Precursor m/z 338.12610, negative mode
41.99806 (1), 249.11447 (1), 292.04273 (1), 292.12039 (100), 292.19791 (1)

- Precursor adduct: [M+HCOO]-
- Top-ranked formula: C16H15N5O
- Fragment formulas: 292.12039 C16H14N5O-
- What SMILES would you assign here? O=C(Nc1cccc(-c2ccn[nH]2)c1)c1n[nH]c2c1CCC2
- Which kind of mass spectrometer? Orbitrap ID-X
- CE: NCE 20
